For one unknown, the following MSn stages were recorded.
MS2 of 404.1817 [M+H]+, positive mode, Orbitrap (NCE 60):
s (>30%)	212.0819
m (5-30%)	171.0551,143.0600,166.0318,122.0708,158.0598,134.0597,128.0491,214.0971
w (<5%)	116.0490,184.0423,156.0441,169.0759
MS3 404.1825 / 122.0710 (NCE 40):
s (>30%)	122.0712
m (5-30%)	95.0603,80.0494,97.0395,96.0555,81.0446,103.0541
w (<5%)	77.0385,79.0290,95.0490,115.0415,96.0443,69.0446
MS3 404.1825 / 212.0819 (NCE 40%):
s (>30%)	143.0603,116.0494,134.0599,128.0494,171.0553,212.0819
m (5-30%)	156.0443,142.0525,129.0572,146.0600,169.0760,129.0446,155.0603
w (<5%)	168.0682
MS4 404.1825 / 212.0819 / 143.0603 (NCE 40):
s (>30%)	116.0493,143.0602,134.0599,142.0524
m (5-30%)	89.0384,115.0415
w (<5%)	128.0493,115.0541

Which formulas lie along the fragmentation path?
C21H22N7O2+, minus C15H14N4O2 gives C6H8N3+
C21H22N7O2+, minus C9H12N4O gives C12H10N3O+, minus C3H3NO gives C9H7N2+
{"formula": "C21H21N7O2", "smiles": "Cc1nnc(-c2ccc3ccn(CC(=O)N4CCN(c5ncccn5)CC4)c3c2)o1", "name": "2-[6-(5-METHYL-1,3,4-OXADIAZOL-2-YL)-1H-INDOL-1-YL]-1-[4-(PYRIMIDIN-2-YL)PIPERAZIN-1-YL]ETHAN-1-ONE"}
